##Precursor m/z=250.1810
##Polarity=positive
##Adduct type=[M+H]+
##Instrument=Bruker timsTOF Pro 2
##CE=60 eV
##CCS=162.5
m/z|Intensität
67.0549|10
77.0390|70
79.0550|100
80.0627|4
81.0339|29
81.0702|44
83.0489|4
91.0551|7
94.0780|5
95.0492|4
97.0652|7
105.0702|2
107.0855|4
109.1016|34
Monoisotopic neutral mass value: 249.1729
Exercise: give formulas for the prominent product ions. 109.1016 C8H13+; 97.0652 C6H9O+; 91.0551 C7H7+; 81.0702 C6H9+; 81.0339 C5H5O+; 79.0550 C6H7+; 77.0390 C6H5+; 67.0549 C5H7+
What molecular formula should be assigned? C15H23NO2
RDBE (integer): 5
Suggested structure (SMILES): O=C(NCC1CC2CCC1C2)C1CC2CCC1O2
